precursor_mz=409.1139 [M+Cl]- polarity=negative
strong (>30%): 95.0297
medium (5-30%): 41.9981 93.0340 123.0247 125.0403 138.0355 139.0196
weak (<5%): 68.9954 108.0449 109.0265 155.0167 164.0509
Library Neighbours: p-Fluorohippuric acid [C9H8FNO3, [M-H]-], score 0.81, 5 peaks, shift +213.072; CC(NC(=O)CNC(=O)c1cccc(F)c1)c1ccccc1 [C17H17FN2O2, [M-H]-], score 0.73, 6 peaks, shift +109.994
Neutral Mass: 374.1442
Formula: C20H20F2N2O3
Diagnostic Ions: 41.9981 = cyanate
Rdbe: 11
Smiles: O=C(NOCc1ccc(F)cc1)C1CCCN(C(=O)c2ccc(F)cc2)C1
Instrument: Orbitrap ID-X
Collision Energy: NCE 60
